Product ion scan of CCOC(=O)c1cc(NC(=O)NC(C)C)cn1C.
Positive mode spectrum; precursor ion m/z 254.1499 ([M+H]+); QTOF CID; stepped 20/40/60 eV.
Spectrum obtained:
质荷比|相对强度|归属
81.045|5|C4H5N2+
82.053|3|C4H6N2+
95.061|11|C5H7N2+
96.045|14|C5H6NO+
96.069|14|C5H8N2+
97.076|11|C5H9N2+
123.056|100|C6H7N2O+
141.067|6|C6H9N2O2+
149.035|8|C7H5N2O2+
166.062|6|C7H8N3O2+
169.098|24|C8H13N2O2+
195.078|4|C9H11N2O3+
254.152|5|C12H20N3O3+
CCS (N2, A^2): 162.2
